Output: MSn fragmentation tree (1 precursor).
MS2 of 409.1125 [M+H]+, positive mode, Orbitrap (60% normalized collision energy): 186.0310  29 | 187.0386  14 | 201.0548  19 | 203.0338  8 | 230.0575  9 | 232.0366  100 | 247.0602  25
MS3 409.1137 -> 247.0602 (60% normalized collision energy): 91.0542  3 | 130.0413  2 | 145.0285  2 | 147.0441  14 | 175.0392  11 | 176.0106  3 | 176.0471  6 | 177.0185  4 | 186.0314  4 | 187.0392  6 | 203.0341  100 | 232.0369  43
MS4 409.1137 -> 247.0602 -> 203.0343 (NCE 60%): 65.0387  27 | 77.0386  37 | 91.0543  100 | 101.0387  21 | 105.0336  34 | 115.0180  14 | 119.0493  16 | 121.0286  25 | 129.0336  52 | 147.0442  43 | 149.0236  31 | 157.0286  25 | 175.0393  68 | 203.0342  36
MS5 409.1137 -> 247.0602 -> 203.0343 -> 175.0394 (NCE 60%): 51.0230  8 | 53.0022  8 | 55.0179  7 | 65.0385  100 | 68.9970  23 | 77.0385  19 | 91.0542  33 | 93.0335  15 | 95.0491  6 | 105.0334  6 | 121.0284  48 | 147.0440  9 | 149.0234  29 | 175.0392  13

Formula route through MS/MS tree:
C19H21O10+ -(C6H10O5)-> C13H11O5+ -(C2H4O)-> C11H7O4+ -(CO)-> C10H7O3+
1. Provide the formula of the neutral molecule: C19H20O10
2. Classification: Organoheterocyclic compounds > Benzopyrans > 1-benzopyrans
3. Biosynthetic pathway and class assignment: Polyketides; Chromanes; Chromones
4. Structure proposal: COc1c2ccoc2cc2oc(COC3OC(CO)C(O)C(O)C3O)cc(=O)c12
5. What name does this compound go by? Khelloside
6. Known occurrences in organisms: Ammi visnaga
